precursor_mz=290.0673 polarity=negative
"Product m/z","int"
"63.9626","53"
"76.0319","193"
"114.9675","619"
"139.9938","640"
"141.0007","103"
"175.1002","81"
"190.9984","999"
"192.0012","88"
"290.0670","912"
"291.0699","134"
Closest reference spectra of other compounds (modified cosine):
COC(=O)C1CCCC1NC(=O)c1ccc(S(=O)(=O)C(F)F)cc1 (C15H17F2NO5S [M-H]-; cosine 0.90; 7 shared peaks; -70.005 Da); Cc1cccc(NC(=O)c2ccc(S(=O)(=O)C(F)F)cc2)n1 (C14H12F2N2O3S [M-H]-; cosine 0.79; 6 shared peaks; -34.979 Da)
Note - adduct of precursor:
[M-H]-
Exact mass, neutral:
291.0741
Elemental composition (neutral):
C12H15F2NO3S
Fragment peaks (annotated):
190.9984 C7H5F2O2S-, 175.1002 C11H13NO-, 139.9938 C6H4O2S-, 114.9675 CHF2O2S-, 76.0319 C6H4-, 63.9626 O2S-
Sum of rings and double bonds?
5
Putative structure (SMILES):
CC(C)(C)NC(=O)c1ccc(S(=O)(=O)C(F)F)cc1
MS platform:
Bruker timsTOF Pro 2
CE:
stepped 20/40/60 eV
CCS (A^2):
163.4
